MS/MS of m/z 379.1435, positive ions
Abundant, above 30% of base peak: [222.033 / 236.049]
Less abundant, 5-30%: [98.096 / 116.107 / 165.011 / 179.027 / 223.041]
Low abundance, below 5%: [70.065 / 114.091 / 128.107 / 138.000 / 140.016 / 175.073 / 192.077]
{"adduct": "[M+H]+", "neutral_mass": "378.1362", "formula": "C17H22N4O4S", "smiles": "c12c(SCC(=O)N3CC(C)OC(C)C3)ccnc1n(C)c(=O)n(C)c2=O", "instrument": "Orbitrap ID-X", "collision_energy": "60% (normalized)"}
